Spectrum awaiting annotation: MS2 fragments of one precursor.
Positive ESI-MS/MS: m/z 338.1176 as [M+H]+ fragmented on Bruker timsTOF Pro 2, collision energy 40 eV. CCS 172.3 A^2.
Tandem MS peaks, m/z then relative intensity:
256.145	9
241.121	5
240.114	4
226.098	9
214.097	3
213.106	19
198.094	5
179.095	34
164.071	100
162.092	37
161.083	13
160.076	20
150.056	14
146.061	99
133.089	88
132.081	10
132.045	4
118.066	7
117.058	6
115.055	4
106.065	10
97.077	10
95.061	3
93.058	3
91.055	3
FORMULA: C15H19N3O4S
GROUPS: carboxylic acid; aniline nitrogen; sulfonamide; benzene ring; pyrazole
SMILES: Cc1cnn(C)c1S(=O)(=O)Nc1c(C(=O)O)cccc1C(C)C
